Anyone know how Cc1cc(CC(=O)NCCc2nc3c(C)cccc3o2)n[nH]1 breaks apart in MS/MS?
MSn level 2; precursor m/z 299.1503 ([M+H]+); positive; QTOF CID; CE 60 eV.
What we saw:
77.0387:59 79.0546:56 95.0607:100 107.0493:52 115.0538:3 117.0577:39 123.0554:9 130.0652:3 132.0813:3 134.0593:2 148.0762:23 158.0605:3 160.0762:90
CCS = 171.6
